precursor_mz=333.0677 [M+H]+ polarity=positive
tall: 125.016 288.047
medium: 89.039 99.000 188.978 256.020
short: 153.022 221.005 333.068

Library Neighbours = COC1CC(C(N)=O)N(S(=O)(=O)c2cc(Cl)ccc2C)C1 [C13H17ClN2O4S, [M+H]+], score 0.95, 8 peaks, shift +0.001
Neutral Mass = 332.0598
Candidate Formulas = C13H15Cl2FN4O (-0.8 ppm), C13H17ClN2O4S (+2.0 ppm), C13H10FN6O2P (+5.2 ppm), C14H15F3N2S2 (-7.4 ppm), C17H9ClN6 (+8.1 ppm); 102 CHNOPSFCl formulas within 10 ppm
Formula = C13H17ClN2O4S
Fragments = 288.047 C12H15ClNO3S+, 256.020 C11H11ClNO2S+, 188.978 C7H6ClO2S+, 125.016 C7H6Cl+, 89.039 C7H5+
Diagnostic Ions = 125.016 = chlorobenzyl
Smiles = c1(C)cccc(S(=O)(=O)N2CC(OC)CC2C(N)=O)c1Cl
Instrument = Bruker timsTOF Pro 2
Collision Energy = stepped 20/40/60 eV
Ccs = 166.9
